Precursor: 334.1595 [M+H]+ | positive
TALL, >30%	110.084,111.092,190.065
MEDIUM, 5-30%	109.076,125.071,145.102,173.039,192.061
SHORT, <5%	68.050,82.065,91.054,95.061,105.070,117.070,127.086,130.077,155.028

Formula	C17H23N3O2S
Precursor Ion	C17H24N3O2S+
Fragments	145.102 C11H13+; 117.070 C9H9+; 111.092 C6H11N2+; 110.084 C6H10N2+; 109.076 C6H9N2+
Diagnostic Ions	91.054 = benzyl/tropylium
Smiles	Cc1nn(C)c(C)c1S(=O)(=O)NC1CC(C)(C)c2ccccc21
Instrument	Bruker timsTOF Pro 2
Collision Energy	40 eV
Ccs	179.8
